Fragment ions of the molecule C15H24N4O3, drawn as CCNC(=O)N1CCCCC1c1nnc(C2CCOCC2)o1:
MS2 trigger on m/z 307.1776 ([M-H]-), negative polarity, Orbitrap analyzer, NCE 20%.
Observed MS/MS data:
S over 30%: m/z 307.1775 [C15H23N4O3-]
M 5 to 30%: m/z 41.9980 [CNO-]; 128.0712; 209.1290 [C11H17N2O2-]
W up to 5%: m/z 107.0610 [C6H7N2-]
